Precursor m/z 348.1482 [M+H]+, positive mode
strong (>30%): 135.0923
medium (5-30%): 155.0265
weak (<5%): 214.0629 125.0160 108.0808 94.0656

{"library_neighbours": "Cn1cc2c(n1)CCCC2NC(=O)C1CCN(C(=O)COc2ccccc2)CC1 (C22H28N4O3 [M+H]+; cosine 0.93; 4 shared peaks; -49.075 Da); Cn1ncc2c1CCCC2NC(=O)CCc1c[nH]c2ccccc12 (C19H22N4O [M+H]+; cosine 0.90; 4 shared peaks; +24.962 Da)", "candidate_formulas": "C9H24ClFN7O2P (+2.2 ppm), C18H22ClN3O2 (+2.5 ppm), C10H26ClN5O4S (+4.4 ppm); 65 CHNOPSFCl formulas within 10 ppm", "formula": "C18H22ClN3O2", "groups": "amide, methoxy, benzene ring, pyrazole, aryl chloride", "name": "2-(2-chloro-6-methoxyphenyl)-N-methyl-N-(1-methyl-4,5,6,7-tetrahydro-1H-indazol-4-yl)acetamide", "smiles": "COc1cccc(Cl)c1CC(=O)N(C)C1CCCc2c1cnn2C", "instrument": "Bruker timsTOF Pro 2", "collision_energy": "40 eV", "ccs": "261.6"}
